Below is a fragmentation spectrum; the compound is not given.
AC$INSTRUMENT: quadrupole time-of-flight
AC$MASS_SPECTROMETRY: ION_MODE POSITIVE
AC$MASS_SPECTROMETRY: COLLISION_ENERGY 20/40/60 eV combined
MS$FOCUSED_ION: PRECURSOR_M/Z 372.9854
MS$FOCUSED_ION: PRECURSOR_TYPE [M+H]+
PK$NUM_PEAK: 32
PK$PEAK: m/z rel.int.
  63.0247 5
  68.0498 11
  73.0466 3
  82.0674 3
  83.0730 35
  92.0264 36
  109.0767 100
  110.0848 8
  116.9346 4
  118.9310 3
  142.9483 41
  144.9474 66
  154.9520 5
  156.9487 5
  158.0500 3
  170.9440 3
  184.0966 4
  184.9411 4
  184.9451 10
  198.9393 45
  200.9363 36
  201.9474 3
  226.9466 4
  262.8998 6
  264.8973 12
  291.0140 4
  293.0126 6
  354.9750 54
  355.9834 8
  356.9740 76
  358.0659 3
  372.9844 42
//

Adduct [M+H]+ -> M = 372.9854 - 1.0073 = 371.9781 Da
Allowing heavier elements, C13H13BrN2O4S fits at +0.5 ppm (RDBE 8).
Can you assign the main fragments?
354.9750 C13H12BrN2O3S+, loss of water (H2O)
198.9393 C7H4BrO2+, loss of C6H10N2O2S
110.0848 C6H10N2+, loss of C7H4BrO4S
109.0767 C6H9N2+, loss of C7H5BrO4S
92.0264 C6H4O+, loss of C7H10BrN2O3S
83.0730 C5H9N+, loss of C8H5BrNO4S
68.0498 C4H6N+, loss of C9H8BrNO4S
Formula C13H13BrN2O4S - structure N#CC1CCN(S(=O)(=O)c2ccc(C(=O)O)c(Br)c2)CC1.
